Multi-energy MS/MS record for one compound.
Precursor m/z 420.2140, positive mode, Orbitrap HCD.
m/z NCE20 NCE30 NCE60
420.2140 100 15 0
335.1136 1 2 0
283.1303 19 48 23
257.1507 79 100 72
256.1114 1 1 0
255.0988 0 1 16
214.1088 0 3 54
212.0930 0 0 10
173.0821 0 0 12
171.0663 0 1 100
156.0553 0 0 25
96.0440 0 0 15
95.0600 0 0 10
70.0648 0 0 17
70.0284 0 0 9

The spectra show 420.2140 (C22H26N7O2+) as the strongest signal at low energy, with 171.0663 (C9H7N4+) taking its place at high energy.
Ionized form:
[M+H]+
For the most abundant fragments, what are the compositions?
283.1303 C14H15N6O+; 257.1507 C13H17N6+; 255.0988 C12H11N6O+; 214.1088 C11H12N5+; 212.0930 C11H10N5+; 173.0821 C9H9N4+; 171.0663 C9H7N4+; 156.0553 C9H6N3+
Assigned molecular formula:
C22H25N7O2
Q: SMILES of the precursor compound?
COc1ccc(C)cc1NC(=O)N1CCN(c2ccc(Nc3ccccn3)nn2)CC1
